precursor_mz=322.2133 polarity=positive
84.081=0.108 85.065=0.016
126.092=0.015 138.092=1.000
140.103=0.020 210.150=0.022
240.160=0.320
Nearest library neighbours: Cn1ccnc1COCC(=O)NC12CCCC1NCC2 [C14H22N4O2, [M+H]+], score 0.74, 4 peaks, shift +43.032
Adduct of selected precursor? [M+H]+
Monoisotopic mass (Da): 321.2052
Possible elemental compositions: C17H27N3O3 (+2.4 ppm), C16H32ClNO3 (-3.3 ppm), C10H24FN9O2 (+7.2 ppm); 14 CHNOPSFCl formulas within 10 ppm
MolecularFormula: C17H27N3O3
Major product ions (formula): 240.160 C13H22NO3+, 138.092 C8H12NO+, 84.081 C5H10N+
Which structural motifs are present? amide, pyrrolidine, imidazole
Structural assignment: Cc1nccn1CC1CCCN1C(=O)CCOC1CCOCC1
Which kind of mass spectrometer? Bruker timsTOF Pro 2
Collision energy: 40 eV
CCS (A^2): 166.4
